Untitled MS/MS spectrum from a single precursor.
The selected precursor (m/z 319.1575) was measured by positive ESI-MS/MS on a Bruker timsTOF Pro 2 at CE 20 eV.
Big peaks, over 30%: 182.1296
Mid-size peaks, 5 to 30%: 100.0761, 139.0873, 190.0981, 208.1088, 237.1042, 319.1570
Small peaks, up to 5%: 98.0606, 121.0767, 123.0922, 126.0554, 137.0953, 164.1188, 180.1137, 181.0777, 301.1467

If [M+H]+ is correct, the neutral compound is 319.1575 - 1.0073 = 318.1502 Da.
Mass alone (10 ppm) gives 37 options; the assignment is C16H19FN4O2, error +3.2 ppm, RDBE 9.
Main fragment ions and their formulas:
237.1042 C12H14FN2O2+, loss of C4H6N2
208.1088 C10H14N3O2+, loss of C6H6FN
126.0554 C6H8NO2+, loss of C10H12FN3
100.0761 C5H10NO+, loss of C11H10FN3O; methylene-morpholinium
Result: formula C16H19FN4O2, SMILES Cn1cc(C2(C)CN(C(=O)Nc3ccccc3F)CCO2)cn1
Stereoisomers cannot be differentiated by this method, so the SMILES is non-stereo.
